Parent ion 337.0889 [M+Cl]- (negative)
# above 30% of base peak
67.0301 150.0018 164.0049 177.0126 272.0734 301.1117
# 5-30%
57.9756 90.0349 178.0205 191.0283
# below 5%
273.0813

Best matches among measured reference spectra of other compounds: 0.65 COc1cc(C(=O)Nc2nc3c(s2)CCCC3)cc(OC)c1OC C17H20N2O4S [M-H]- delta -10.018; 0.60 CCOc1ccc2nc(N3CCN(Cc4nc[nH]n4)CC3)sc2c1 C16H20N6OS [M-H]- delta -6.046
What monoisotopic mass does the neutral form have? 302.1201
Give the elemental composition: C15H18N4OS
Annotated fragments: 301.1117 C15H17N4OS-, 177.0126 C8H5N2OS-, 150.0018 C7H4NOS-
SMILES: c1(OCC)cccc2sc(NCCCn3ccnc3)nc12
Instrument: Orbitrap ID-X, MSn scans merged into one pseudo-MS2
Energy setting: NCE 15/20/40/60 merged
